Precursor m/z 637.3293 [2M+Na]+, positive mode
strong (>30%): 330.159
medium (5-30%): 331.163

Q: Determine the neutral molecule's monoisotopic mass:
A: 307.1696
Q: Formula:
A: C16H22FN3O2
Q: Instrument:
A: Bruker timsTOF Pro 2
Q: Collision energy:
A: 20 eV
Q: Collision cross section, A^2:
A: 235.6
